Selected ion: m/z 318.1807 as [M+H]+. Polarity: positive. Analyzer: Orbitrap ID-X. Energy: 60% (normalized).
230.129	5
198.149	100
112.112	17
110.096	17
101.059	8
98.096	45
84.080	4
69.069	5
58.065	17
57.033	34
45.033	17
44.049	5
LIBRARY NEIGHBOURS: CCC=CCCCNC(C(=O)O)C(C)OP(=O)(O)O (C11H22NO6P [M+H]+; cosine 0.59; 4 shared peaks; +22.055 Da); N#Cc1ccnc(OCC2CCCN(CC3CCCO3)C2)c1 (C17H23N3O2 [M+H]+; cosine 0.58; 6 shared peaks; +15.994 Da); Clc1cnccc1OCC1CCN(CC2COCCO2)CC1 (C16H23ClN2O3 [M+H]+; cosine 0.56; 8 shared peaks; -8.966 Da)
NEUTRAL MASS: 317.1739
FORMULA: C17H23N3O3
FRAGMENTS: 198.149 C11H20NO2+; 98.096 C6H12N+; 57.033 C3H5O+
SMILES: N#Cc1ccnc(OCC2CCN(CC3COCCO3)CC2)c1
